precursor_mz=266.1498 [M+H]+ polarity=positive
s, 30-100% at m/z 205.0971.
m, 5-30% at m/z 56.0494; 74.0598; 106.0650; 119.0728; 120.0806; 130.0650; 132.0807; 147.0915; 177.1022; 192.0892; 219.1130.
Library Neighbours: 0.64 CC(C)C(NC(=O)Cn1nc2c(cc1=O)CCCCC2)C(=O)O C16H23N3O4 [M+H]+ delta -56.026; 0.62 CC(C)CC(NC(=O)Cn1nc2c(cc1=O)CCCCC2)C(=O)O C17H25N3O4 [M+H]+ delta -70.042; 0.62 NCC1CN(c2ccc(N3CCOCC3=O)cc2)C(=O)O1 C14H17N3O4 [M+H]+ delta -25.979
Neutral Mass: 265.1426
Candidate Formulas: C11H21F2N3S (+0.4 ppm), C13H19N3O3 (-0.4 ppm), C8H20ClN7O (+2.8 ppm), C7H20N7O2P (+3.4 ppm); 5 CHNOPSFCl formulas within 5 ppm
Formula: C13H19N3O3
Rdbe: 6
Name: 4-[4-[[(2S)-3-amino-2-hydroxypropyl]amino]phenyl]morpholin-3-one
Smiles: NCC(O)CNc1ccc(N2CCOCC2=O)cc1
Instrument: Orbitrap ID-X
Collision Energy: 60% (normalized)
